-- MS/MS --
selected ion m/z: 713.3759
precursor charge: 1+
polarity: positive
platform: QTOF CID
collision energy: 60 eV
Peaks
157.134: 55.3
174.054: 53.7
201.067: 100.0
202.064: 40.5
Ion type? [2M+H]+. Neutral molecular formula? C19H24N4O3. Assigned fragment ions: 201.067 C11H9N2O2+; 174.054 C10H8NO2+; 157.134 C8H17N2O+. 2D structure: Cn1cc(Oc2ccccc2C(=O)N2CCN(C3CCOC3)CC2)cn1.
